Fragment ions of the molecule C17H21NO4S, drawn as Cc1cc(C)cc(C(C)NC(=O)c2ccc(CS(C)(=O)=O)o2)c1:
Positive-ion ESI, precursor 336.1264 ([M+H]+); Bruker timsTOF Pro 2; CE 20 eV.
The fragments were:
124.040 26
133.102 100
204.034 19
